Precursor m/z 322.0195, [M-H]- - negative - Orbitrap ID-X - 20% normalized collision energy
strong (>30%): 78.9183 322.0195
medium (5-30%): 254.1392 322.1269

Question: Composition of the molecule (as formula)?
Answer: C13H14BrN3O2
Question: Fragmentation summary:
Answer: 78.9183 Br-
Question: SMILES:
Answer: O=C(O)c1cc(Br)cc(NCCCn2cccn2)c1
